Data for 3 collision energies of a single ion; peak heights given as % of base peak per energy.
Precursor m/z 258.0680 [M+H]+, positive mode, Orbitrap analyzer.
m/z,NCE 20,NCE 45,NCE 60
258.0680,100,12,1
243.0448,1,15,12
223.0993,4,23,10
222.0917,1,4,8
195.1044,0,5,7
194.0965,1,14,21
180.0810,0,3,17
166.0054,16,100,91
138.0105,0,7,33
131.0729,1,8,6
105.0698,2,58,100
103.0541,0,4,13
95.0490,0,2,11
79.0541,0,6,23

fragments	243.0448 C14H10ClNO+; 223.0993 C15H13NO+; 194.0965 C14H12N+; 180.0810 C13H10N+; 166.0054 C8H5ClNO+; 138.0105 C7H5ClN+; 103.0541 C8H7+; 79.0541 C6H7+
formula	C15H12ClNO
smiles	Cc1ccc(C2=Nc3ccc(Cl)cc3OC2)cc1
